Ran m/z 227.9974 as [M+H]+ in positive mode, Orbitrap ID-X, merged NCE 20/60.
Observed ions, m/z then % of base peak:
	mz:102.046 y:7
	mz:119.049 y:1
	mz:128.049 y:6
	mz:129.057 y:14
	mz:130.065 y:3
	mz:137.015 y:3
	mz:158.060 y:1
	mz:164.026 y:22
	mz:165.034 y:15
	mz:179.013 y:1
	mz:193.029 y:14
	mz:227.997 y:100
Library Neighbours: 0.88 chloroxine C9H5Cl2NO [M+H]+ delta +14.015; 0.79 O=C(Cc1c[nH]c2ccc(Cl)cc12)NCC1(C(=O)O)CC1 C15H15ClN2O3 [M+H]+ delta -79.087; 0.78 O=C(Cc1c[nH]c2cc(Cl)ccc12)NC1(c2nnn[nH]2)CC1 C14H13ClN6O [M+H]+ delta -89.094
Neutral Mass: 226.9905
Formula: C10H7Cl2NO
Fragments: 193.029 C10H8ClNO+, 165.034 C9H8ClN+, 164.026 C9H7ClN+
Neutral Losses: Cl (a chlorine radical) to 193.029
Class: Organoheterocyclic compounds > Quinolines and derivatives > Haloquinolines
Smiles: Cc1ccc2c(Cl)cc(Cl)c(O)c2n1
Name: Chlorquinaldol
